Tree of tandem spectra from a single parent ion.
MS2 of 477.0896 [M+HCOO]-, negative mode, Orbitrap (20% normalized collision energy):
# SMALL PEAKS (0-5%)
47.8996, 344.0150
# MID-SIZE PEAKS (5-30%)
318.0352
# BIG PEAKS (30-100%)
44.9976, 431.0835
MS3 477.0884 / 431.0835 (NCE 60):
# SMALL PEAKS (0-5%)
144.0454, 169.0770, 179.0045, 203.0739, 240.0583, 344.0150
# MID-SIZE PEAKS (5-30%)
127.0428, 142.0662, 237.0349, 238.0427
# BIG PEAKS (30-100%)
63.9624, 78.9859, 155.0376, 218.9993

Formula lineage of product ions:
C22H22ClN2O6S-, minus CH2O2 gives C21H20ClN2O4S-
formula: C21H21ClN2O4S
smiles: C1COCCN1C(=O)CS(=O)(=O)c1cn(Cc2ccc(Cl)cc2)c2ccccc12
